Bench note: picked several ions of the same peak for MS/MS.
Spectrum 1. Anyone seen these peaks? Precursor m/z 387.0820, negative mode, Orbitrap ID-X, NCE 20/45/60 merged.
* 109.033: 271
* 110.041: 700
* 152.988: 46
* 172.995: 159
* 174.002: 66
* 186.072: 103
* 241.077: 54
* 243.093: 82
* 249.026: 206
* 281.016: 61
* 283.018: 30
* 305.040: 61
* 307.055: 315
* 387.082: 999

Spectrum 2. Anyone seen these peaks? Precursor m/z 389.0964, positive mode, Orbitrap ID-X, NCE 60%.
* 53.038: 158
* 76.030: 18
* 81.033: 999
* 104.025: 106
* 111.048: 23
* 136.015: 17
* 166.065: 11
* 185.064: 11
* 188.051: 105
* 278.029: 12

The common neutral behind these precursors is 388.0893 from 387.0820 as [M-H]-; 388.0891 from 389.0964 as [M+H]+.
{"formula": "C19H17FN2O4S", "fragments": "from the [M-H]- precursor, 305.040 C14H10FN2O3S-; 283.018 C14H7N2O3S-; 152.988 C6H3NO2S-; 110.041 C6H5FN-", "smiles": "CN(Cc1ccco1)C(=O)c1cccc(S(=O)(=O)Nc2ccccc2F)c1"}
